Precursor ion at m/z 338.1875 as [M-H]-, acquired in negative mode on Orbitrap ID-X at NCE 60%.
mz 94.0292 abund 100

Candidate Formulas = C20H25N3O2 (+0.3 ppm), C12H29N5O4S (+2.2 ppm), C14H31Cl2N5 (-2.6 ppm), C18H30NO3P (-4.6 ppm); 14 CHNOPSFCl formulas within 5 ppm
Formula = C20H25N3O2
Precursor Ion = C20H24N3O2-
Fragments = 94.0292 C5H4NO-
Smiles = Cc1cc(C)cc(NC(=O)N2CCCC(COc3ccncc3)C2)c1
